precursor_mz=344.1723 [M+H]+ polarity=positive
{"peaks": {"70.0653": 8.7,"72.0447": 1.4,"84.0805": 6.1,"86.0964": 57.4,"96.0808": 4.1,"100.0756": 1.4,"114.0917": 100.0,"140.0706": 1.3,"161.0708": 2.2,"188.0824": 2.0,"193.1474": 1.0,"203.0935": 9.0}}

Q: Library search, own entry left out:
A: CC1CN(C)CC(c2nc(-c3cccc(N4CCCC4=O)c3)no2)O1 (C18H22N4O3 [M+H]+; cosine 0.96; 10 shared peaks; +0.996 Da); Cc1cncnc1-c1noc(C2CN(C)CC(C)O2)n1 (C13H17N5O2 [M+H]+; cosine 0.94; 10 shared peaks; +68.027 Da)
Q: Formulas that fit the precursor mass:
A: C14H30FNO3S2 (-0.3 ppm), C9H23ClFN9O2 (+0.9 ppm), C17H21N5O3 (+1.7 ppm), C13H25F3N3O2P (+4.0 ppm), C12H22ClN9O (+4.2 ppm); 41 CHNOPSFCl formulas within 10 ppm
Q: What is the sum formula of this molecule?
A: C17H21N5O3
Q: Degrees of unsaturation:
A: 10
Q: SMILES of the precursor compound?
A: CC1CN(C)CC(c2nc(-c3cccc(N4CCNC4=O)c3)no2)O1
Q: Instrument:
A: Bruker timsTOF Pro 2
Q: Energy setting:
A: 40 eV
Q: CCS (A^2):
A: 177.9
